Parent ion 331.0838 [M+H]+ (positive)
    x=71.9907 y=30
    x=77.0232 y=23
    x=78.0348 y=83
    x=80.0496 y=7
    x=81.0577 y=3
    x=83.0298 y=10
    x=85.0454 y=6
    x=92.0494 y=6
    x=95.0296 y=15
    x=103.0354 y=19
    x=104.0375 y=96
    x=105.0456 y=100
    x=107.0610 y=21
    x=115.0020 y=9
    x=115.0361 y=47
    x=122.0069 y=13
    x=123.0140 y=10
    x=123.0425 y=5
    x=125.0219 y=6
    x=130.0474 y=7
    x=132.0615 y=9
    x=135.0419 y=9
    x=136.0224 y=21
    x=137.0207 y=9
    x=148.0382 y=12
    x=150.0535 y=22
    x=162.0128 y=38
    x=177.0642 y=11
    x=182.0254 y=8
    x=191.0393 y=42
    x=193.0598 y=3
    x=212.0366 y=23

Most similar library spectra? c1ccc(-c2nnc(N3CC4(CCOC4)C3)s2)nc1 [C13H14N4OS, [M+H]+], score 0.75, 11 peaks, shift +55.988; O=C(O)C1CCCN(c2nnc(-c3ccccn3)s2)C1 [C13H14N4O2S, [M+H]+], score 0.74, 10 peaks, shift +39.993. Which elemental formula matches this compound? C13H13F3N4OS. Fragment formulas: 150.0535 C6H7F3N+; 115.0361 C3H6F3O+; 103.0354 C5H5F2+. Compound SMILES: OC1(C(F)(F)F)CCN(c2nnc(-c3ccccn3)s2)CC1. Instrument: Bruker timsTOF Pro 2. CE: 60 eV. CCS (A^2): 167.6.
